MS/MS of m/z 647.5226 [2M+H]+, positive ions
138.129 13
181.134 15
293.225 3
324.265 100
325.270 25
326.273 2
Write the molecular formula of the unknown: C18H33N3O2. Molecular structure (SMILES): COC1(C)CC(NC(=O)NC2CC3CCCC(C2)N3C)C1(C)C. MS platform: Bruker timsTOF Pro 2. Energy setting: 60 eV. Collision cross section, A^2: 273.0.
